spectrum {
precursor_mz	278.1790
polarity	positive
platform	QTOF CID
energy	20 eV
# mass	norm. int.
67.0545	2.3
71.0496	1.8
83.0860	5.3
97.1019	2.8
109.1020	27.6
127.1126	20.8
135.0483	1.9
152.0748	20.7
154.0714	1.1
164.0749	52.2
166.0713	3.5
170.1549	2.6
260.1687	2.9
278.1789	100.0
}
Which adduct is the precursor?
[M+H]+
Anyone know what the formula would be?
C13H27NO3S
Structure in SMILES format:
CCS(=O)(=O)CC(C)NCC1CCOC1C(C)C
Name:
[1-(ethanesulfonyl)propan-2-yl]({[(2R,3R)-2-(propan-2-yl)oxolan-3-yl]methyl})amine
